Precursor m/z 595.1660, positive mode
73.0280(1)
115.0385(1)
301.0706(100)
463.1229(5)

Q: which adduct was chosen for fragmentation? [M+H]+. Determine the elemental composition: C27H30O15. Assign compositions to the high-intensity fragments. 463.1229 C22H23O11+, 301.0706 C16H13O6+. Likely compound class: Isoflavonoids. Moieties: phenol; alcohol; methoxy; glycoside; benzene ring. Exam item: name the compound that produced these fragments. Tectorigenin 7-O-xylosylglucoside. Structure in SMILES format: COc1c(OC2OC(COC3OCC(O)C(O)C3O)C(O)C(O)C2O)cc2occ(-c3ccc(O)cc3)c(=O)c2c1O. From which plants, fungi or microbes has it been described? Pueraria montana. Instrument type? Orbitrap ID-X. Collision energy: NCE 20%.
